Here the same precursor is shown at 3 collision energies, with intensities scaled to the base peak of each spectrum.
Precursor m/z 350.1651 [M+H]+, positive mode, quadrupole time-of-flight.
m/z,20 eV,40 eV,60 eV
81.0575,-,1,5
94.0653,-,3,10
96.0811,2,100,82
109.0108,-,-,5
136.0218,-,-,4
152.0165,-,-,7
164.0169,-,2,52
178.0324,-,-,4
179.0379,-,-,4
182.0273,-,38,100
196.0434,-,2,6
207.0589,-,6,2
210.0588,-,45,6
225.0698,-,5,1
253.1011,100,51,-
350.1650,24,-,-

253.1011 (C12H17N2O2S+) is most intense at low collision energy but is overtaken by 182.0273 (C8H8NO2S+) at high collision energy.
1. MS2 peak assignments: 253.1011 C12H17N2O2S+, 210.0588 C10H12NO2S+, 182.0273 C8H8NO2S+, 164.0169 C8H6NOS+, 96.0811 C6H10N+
2. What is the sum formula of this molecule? C16H23N5O2S
3. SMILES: CCOC(=O)c1csc(C2CCN(Cc3nnc(C)n3C)CC2)n1
4. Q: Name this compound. ethyl 2-{1-[(4,5-dimethyl-4H-1,2,4-triazol-3-yl)methyl]piperidin-4-yl}-1,3-thiazole-4-carboxylate
